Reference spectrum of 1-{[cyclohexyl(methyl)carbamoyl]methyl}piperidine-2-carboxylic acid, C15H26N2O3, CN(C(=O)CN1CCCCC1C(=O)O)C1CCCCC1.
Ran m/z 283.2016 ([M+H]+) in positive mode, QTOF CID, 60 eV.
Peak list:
84.0810  1.00
114.0920  0.97
96.0812  0.28
142.0871  0.11
68.0493  0.02
